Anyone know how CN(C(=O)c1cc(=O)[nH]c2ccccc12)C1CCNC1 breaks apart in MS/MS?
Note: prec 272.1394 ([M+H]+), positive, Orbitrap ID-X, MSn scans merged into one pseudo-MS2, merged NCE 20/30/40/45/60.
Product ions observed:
m/z             Relative (%)    annotation
-----------------------------------------------
272.139         100             C15H18N3O2+
116.049         89              C8H6N+
89.038          38
172.039         38              C10H6NO2+
144.044         33              C9H6NO+
63.023          19
70.065          17              C4H8N+
146.060         11              C9H8NO+
99.092          5               C5H11N2+
127.086         5               C6H11N2O+
128.049         4               C9H6N+
99.055          3               C4H7N2O+
